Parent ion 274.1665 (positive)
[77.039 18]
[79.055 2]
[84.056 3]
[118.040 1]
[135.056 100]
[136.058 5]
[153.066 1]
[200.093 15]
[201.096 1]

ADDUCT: [M+H]+
FORMULA: C14H19N5O
FRAGMENTS: 200.093 C10H10N5+; 135.056 C7H7N2O+; 84.056 C3H6N3+
SMILES: CC(C)Cn1nccc1NC(=O)c1cc(C2CC2)[nH]n1
INSTRUMENT: Bruker timsTOF Pro 2
COLLISION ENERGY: 40 eV
CCS: 169.4
